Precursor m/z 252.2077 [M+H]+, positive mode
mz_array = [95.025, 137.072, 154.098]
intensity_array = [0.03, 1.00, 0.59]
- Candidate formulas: C11H26FN3O2 (-1.9 ppm), C14H25N3O (+2.6 ppm), C7H22FN9 (+8.8 ppm)
- What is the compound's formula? C14H25N3O
- Assign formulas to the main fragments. 154.098 C7H12N3O+, 137.072 C7H9N2O+, 95.025 C4H3N2O+
- Number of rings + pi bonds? 4
- Substructures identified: amide; pyrazole
- Structural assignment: CC(C)n1ccc(C(=O)NC(C)(C)C(C)(C)C)n1
- MS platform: Bruker timsTOF Pro 2
- CE: 20 eV
- CCS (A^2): 163.5
